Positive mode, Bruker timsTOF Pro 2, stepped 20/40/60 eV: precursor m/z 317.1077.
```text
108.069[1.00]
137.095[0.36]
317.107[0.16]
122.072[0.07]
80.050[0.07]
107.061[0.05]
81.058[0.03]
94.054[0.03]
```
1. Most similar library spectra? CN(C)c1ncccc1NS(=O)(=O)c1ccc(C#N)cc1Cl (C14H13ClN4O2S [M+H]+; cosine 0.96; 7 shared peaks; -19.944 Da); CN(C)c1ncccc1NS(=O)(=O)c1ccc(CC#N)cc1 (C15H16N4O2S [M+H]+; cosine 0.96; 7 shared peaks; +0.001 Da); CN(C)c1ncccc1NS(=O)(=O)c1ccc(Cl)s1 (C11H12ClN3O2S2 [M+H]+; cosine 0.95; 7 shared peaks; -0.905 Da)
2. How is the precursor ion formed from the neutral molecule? [M+H]+
3. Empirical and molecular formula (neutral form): C15H16N4O2S
4. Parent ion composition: C15H17N4O2S+
5. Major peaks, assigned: 122.072 C6H8N3+; 108.069 C6H8N2+; 107.061 C6H7N2+; 80.050 C5H6N+
6. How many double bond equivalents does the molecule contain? 10
7. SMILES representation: Cc1ccc(C#N)cc1S(=O)(=O)Nc1cccnc1N(C)C
